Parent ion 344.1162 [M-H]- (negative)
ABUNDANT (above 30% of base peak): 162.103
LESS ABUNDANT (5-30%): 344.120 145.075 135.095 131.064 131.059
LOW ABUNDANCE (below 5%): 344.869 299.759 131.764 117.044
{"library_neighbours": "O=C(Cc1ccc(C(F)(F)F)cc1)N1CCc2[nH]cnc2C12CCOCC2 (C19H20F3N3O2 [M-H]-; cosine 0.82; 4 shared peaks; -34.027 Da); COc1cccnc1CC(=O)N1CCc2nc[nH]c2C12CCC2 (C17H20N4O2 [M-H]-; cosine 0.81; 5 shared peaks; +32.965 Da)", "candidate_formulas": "C10H24ClN5O4S (-0.8 ppm), C13H25F2NO3S2 (-2.7 ppm), C18H20ClN3O2 (-2.7 ppm), C18H19NO6 (+6.5 ppm); 63 CHNOPSFCl formulas within 10 ppm", "formula": "C18H20ClN3O2", "precursor_ion": "C18H19ClN3O2-", "fragments": "162.103 C9H12N3-; 145.075 C9H9N2-; 131.059 C8H7N2-", "smiles": "N1(C(=O)Cc2cc(Cl)ccc2OC)CCc2nc[nH]c2C12CCC2", "instrument": "Bruker timsTOF Pro 2", "collision_energy": "stepped 20/40/60 eV", "ccs": "200.4"}
